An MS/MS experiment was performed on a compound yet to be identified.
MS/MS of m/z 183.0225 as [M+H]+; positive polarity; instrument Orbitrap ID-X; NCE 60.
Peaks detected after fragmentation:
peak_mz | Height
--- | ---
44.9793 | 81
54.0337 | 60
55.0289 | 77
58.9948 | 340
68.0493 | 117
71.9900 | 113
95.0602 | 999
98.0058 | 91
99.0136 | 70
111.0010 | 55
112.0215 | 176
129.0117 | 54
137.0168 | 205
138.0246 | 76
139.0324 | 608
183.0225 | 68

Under [M+H]+, neutral M equals 183.0225 - 1.0073 = 182.0152 Da.
Formula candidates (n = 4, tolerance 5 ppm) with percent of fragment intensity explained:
C7H6N2O2S +1.2 ppm, 100%
C7H3F5 -1.5 ppm, 0%
C6H8ClFO3 +3.4 ppm, 3%
C5H8FO4P +4.4 ppm, 0%
Assigned: C7H6N2O2S; ppm error +1.2; rings + double bonds 6.
Explained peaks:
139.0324 C6H7N2S+, loss of carbon dioxide (CO2)
138.0246 C6H6N2S+, loss of CHO2
137.0168 C6H5N2S+, loss of formic acid (or H2O + CO) (CH2O2)
Substructures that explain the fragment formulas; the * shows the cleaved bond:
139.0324 *c1c(C)nc2sccn12
138.0246 *c1c(C)nc2sccn12
137.0168 *c1c(C)nc2sccn12
The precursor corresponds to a C7H6N2O2S species with structure Cc1nc2sccn2c1C(=O)O.
